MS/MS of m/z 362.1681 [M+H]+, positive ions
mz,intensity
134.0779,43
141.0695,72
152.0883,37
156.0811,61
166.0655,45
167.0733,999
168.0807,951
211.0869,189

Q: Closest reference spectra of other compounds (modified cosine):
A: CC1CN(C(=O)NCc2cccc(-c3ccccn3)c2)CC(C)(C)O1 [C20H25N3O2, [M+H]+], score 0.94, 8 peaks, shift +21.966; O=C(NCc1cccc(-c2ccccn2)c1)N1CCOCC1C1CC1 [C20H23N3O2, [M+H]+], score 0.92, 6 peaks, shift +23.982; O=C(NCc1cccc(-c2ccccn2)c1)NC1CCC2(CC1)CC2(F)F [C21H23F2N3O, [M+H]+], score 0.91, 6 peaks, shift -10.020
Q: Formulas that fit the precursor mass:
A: C16H22F3N3O3 (-1.4 ppm), C19H21F2N3O2 (+1.8 ppm), C11H26ClF2N7S (-5.2 ppm); 67 CHNOPSFCl formulas within 10 ppm
Q: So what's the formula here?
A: C19H21F2N3O2
Q: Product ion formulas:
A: 211.0869 C13H11N2O+; 168.0807 C12H10N+; 167.0733 C12H9N+
Q: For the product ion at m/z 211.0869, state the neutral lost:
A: C6H11F2NO
Q: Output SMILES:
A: CC1(C(F)F)CN(C(=O)NCc2cccc(-c3ccccn3)c2)CCO1
Q: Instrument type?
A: Bruker timsTOF Pro 2
Q: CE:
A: 60 eV
Q: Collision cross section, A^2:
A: 176.1
